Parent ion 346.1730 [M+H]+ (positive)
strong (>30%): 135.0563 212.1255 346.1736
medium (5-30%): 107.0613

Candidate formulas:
C19H21F2N3O (+1.3 ppm), C17H29ClNO2P (+9.5 ppm), C11H22F3N5O4 (+9.7 ppm); 46 CHNOPSFCl formulas within 10 ppm
Identify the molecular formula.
C19H21F2N3O
Which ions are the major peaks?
212.1255 C12H16F2N+, 135.0563 C7H7N2O+
Can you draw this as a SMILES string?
O=C(CCc1ccncn1)N1CCC(Cc2ccc(F)c(F)c2)CC1
Compound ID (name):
1-{4-[(3,4-difluorophenyl)methyl]piperidin-1-yl}-3-(pyrimidin-4-yl)propan-1-one
Instrument:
Bruker timsTOF Pro 2
Which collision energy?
20 eV
CCS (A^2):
186.7
